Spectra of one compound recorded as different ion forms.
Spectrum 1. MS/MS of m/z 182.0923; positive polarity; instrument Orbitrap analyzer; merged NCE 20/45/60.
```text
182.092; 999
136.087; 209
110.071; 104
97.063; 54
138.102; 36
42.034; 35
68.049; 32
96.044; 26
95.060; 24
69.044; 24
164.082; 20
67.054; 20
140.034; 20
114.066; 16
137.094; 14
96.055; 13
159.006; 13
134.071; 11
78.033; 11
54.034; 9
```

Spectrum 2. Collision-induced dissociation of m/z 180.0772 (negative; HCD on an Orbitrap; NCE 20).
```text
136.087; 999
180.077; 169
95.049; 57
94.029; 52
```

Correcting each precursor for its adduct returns 181.0850 from 182.0923 as [M+H]+, 181.0845 from 180.0772 as [M-H]-.
Candidate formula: C8H11N3O2. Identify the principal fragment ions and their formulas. from the [M+H]+ precursor, 138.102 C7H12N3+, 136.087 C7H10N3+, 110.071 C5H8N3+, 97.063 C4H7N3+. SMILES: Cc1nc2n(n1)CC(C(=O)O)CC2.
